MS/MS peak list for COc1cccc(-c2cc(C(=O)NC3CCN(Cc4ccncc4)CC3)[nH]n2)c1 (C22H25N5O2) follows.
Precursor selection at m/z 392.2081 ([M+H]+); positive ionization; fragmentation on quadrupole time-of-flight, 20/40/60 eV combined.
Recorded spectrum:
over 30% at m/z 175.1235 [C11H15N2+] / 392.2088 [C22H26N5O2+].
5 to 30% at m/z 92.0498 [C6H6N+] / 121.0763 [C7H9N2+] / 147.0988 / 200.0823 [C11H10N3O+] / 201.0663 [C11H9N2O2+].
up to 5% at m/z 80.0499 [C5H6N+].
